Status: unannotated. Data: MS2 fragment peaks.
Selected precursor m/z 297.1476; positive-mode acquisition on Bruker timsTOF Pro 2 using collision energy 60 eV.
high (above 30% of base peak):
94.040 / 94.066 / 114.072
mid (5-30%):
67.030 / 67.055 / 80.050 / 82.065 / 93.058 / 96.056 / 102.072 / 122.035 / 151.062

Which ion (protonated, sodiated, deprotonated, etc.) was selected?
[M+H]+
Enter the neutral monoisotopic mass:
296.1397
Parent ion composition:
C12H18FN6O2+
Major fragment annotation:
114.072 C6H9FN+, 94.066 C6H8N+, 94.040 C4H4N3+, 82.065 C5H8N+, 67.030 C3H3N2+
Which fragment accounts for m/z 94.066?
C6H8N+
Neutral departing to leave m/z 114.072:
C6H9N5O2
State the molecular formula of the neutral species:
C12H17FN6O2
What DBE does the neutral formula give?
7
What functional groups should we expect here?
amide; tertiary amine; aniline nitrogen; pyrrolidine
Enter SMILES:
C1C(F)CC(CNC(=O)c2nccnc2N)N1CC(N)=O
